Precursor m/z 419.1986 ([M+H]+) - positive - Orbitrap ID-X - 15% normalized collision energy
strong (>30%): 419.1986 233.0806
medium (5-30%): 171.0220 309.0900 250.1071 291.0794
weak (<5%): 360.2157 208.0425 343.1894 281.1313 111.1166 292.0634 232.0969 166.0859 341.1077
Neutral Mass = 418.1926
Precursor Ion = C22H31N2O4S+
Fragments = 309.0900 C14H17N2O4S+; 291.0794 C14H15N2O3S+; 250.1071 C13H16NO4+; 233.0806 C13H13O4+; 171.0220 C6H7N2O2S+
Formula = C22H30N2O4S
Rdbe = 9
Groups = ester, methoxy, benzene ring
Smiles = COc1ccc(OC)c(C2NC(=S)NC(C)=C2C(=O)OC2CCC(C)C(C)C2)c1
Name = 3,4-dimethylcyclohexyl 4-(2,5-dimethoxyphenyl)-6-methyl-2-thioxo-1,2,3,4-tetrahydropyrimidine-5-carboxylate
